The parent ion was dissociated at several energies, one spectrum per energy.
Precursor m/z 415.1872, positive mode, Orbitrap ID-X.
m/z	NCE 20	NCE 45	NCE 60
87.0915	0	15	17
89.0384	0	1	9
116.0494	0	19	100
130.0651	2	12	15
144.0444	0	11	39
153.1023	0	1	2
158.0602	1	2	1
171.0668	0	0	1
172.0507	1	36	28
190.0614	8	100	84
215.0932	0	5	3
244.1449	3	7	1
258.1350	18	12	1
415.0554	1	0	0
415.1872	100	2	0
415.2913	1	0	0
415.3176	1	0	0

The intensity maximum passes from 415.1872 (C23H23N6O2+) at low energy to 116.0494 (C8H6N+) at high energy.
adduct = [M+H]+
fragments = 258.1350 C13H16N5O+, 190.0614 C9H8N3O2+, 172.0507 C9H6N3O+, 130.0651 C9H8N+, 116.0494 C8H6N+, 87.0915 C4H11N2+
formula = C23H22N6O2
name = 2-(1H-INDOL-3-YL)-1-{4-[5-(PYRIDIN-4-YL)-1H-PYRAZOLE-3-CARBONYL]PIPERAZIN-1-YL}ETHAN-1-ONE
smiles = c12ccccc1[nH]cc2CC(=O)N1CCN(C(=O)c2cc(-c3ccncc3)n[nH]2)CC1
